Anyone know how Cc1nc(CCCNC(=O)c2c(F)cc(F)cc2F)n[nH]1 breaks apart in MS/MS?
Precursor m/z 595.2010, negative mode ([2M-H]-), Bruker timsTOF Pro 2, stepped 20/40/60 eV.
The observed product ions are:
111.0040;7 C6HF2-|111.0081;3|131.0107;6 C6H2F3-|165.0787;63 C7H9N4O-|165.0839;11|297.0967;100 C13H12F3N4O-
Ion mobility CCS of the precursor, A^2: 226.9
